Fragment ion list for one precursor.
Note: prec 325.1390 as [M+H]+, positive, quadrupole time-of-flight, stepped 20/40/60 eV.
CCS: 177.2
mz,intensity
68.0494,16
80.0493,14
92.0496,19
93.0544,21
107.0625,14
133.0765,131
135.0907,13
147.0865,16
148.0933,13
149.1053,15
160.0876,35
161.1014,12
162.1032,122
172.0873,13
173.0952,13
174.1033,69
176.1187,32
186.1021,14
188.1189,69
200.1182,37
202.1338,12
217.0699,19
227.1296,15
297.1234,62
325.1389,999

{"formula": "C14H15F3N6", "smiles": "Cc1cc(N2CCn3c(nnc3C(F)(F)F)C2)nc(C2CC2)n1"}
